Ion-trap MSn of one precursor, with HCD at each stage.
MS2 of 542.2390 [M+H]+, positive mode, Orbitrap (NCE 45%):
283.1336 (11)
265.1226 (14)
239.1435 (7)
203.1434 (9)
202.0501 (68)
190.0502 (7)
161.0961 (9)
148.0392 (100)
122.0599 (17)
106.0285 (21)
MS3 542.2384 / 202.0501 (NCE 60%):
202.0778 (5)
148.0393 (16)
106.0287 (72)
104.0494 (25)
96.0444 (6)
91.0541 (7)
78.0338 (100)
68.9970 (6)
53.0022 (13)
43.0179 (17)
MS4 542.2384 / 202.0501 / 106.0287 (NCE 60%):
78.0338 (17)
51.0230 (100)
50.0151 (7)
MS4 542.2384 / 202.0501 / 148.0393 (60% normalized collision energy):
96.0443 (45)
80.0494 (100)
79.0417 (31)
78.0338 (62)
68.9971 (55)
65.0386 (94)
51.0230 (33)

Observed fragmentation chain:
C29H36NO9+, minus C18H28O6 gives C11H8NO3+, minus C3H2O gives C8H6NO2+
Question: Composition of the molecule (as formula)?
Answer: C29H35NO9
Question: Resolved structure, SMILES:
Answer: CC(=O)OCC1(C)C(OC(C)=O)CCC2(C)C1CC(O)C1(C)Oc3cc(-c4cccnc4)oc(=O)c3C(O)C21
Question: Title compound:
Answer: 7-deacetylpyripyropene A
